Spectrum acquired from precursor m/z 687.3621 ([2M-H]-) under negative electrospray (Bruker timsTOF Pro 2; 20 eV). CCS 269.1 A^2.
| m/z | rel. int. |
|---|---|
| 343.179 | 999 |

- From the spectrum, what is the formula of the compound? C18H24N4O3
- Assign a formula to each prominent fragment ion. 343.179 C18H23N4O3-
